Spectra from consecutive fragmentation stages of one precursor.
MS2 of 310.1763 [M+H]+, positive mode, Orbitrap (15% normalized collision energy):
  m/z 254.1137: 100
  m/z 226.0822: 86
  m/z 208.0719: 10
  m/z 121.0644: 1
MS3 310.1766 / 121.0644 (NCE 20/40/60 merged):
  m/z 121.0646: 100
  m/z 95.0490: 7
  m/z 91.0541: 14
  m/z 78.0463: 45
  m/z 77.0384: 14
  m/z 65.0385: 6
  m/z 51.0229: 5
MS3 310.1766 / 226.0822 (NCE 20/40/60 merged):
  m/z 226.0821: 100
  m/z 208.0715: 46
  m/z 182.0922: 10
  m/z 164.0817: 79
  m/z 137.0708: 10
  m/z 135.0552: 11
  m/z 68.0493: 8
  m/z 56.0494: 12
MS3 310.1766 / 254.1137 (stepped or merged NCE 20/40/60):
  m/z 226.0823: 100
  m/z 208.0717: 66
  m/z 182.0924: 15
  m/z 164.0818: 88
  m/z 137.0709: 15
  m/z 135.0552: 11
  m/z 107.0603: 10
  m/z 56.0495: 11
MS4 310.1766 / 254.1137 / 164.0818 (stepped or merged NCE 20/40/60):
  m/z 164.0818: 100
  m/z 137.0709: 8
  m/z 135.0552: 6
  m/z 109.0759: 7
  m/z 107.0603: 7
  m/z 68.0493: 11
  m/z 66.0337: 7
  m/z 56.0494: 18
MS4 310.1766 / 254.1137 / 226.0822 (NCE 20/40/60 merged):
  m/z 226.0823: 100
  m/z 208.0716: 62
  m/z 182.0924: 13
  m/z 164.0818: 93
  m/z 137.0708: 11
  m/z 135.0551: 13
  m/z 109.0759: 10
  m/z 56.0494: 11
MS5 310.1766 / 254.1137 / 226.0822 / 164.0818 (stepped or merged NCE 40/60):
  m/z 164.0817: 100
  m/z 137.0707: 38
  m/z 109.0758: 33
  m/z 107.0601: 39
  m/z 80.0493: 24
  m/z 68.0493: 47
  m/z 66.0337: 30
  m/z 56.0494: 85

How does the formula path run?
C15H24N3O4+, minus C6H12 gives C9H12N3O4+
C15H24N3O4+, minus C4H8 gives C11H16N3O4+, minus C3H6O3 gives C8H10N3O+
C15H24N3O4+, minus C4H8 gives C11H16N3O4+, minus C2H4 gives C9H12N3O4+, minus CH2O3 gives C8H10N3O+
formula	C15H23N3O4
smiles	CCOC(=O)c1nn(C)c2c1CN(C(=O)OC(C)(C)C)CC2
